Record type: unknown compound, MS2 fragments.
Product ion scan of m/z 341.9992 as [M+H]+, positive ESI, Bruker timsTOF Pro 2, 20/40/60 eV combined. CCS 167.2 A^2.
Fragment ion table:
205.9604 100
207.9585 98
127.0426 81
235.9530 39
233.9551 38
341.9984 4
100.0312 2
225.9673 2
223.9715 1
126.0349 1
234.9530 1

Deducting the [M+H]+ adduct from the precursor gives 341.9992 - 1.0073 = 340.9919 Da.
Elemental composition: C14H8BrN5O, +2.1 ppm, RDBE 13.
Explaining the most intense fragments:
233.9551 C10H5BrNO+, loss of C4H4N4
205.9604 C9H5BrN+, loss of C5H4N4O
127.0426 C9H5N+, loss of C5H4BrN4O
Candidate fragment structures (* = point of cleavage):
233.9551 *C(=O)c1nc2ccccc2cc1Br
205.9604 *c1nc2ccccc2cc1Br
127.0426 *c1cc2ccccc2nc1*
Formula C14H8BrN5O - structure c1(C(=O)Nc2[nH]ncc2C#N)nc2ccccc2cc1Br.
